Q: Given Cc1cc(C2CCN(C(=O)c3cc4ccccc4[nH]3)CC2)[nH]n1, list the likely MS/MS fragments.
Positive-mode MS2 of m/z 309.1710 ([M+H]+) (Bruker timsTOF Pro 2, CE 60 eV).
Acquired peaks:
strong (>30%): 89.040 95.062 109.077 116.050 144.045 164.119 166.135
medium (5-30%): 149.108
CCS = 177.0
